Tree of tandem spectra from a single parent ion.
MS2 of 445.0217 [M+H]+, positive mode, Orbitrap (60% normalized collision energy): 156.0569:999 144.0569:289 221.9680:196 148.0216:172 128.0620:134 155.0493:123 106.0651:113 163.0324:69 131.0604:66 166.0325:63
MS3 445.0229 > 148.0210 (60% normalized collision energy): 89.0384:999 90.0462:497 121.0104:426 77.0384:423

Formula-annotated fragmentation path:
C20H18BrN2O3S+ -(C12H12BrNO3)-> C8H6NS+
{"formula": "C20H17BrN2O3S", "smiles": "O=C(COc1ccc2ccccc2c1Br)NC(=S)Nc1cccc(CO)c1"}
